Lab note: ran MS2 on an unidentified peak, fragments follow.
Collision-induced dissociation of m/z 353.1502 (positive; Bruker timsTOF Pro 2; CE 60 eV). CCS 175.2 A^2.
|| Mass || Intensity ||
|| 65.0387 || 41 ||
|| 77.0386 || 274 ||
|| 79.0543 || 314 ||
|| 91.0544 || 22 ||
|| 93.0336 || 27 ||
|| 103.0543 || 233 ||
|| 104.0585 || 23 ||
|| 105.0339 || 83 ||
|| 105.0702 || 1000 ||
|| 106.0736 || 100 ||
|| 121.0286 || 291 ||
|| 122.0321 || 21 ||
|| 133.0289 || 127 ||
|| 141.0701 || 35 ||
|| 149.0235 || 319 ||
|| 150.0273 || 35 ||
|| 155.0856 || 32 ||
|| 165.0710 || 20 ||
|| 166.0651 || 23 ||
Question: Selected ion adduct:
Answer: [M+H]+
Question: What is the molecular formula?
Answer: C20H20N2O4
Question: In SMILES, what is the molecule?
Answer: O=C(O)c1cccc(C(=O)NCc2cccc(CN3CCCC3=O)c2)c1
Question: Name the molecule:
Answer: 3-[({3-[(2-oxopyrrolidin-1-yl)methyl]phenyl}methyl)carbamoyl]benzoic acid
